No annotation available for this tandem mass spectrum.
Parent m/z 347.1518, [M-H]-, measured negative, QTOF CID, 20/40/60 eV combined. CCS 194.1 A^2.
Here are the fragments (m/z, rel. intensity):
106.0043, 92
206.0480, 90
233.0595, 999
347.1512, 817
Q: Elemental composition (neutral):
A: C20H20N4O2
Q: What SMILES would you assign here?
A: N#Cc1nc(-c2cccc3ccccc23)oc1NCCN1CCOCC1
